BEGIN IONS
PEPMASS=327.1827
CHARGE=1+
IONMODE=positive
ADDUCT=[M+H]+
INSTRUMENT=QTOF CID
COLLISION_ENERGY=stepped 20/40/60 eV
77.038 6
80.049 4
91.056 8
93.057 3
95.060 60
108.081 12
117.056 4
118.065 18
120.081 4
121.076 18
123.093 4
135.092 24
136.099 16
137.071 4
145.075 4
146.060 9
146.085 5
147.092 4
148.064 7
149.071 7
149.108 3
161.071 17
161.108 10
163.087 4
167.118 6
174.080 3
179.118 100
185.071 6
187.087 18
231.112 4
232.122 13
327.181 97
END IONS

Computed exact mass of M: 326.1743. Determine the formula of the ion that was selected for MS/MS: C18H23N4O2+. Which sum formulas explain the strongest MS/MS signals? 187.087 C11H11N2O+, 179.118 C10H15N2O+, 135.092 C8H11N2+, 121.076 C7H9N2+, 95.060 C5H7N2+. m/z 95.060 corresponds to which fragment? C5H7N2+. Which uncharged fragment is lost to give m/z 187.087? C7H12N2O. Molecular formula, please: C18H22N4O2. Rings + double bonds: 10. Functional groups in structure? aniline nitrogen; benzene ring; pyrazole. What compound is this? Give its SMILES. Cc1nc2ccc(NCC3CCCOC3c3ccnn3C)cc2o1.
